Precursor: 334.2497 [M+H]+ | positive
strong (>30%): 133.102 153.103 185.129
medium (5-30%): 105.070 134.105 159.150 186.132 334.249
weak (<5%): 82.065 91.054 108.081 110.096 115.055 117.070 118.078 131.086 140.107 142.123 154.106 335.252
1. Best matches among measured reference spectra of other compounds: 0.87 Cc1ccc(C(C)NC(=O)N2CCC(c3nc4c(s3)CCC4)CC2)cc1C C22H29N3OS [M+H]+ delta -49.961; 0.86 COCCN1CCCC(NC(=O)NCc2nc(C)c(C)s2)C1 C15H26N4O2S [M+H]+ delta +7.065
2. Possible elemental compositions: C19H31N3O2 (+2.4 ppm), C17H36NO3P (-2.6 ppm), C18H36ClNO2 (-3.1 ppm), C14H29F2N7 (-8.5 ppm), C24H31N (-9.7 ppm); 11 CHNOPSFCl formulas within 10 ppm
3. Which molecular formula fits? C19H31N3O2
4. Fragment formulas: 185.129 C9H17N2O2+, 159.150 C8H19N2O+, 153.103 C8H13N2O+, 142.123 C8H16NO+, 133.102 C10H13+, 105.070 C8H9+, 91.054 C7H7+
5. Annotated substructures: methoxy; tertiary amine; urea; benzene ring; pyrrolidine
6. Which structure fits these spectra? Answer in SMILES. Cc1cc(C)cc(C)c1CNC(=O)NCC1CCN(CCOC)C1
7. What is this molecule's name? 3-{[1-(2-methoxyethyl)pyrrolidin-3-yl]methyl}-1-[(2,4,6-trimethylphenyl)methyl]urea
8. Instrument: Bruker timsTOF Pro 2
9. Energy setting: 20/40/60 eV combined
10. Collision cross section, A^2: 182.1
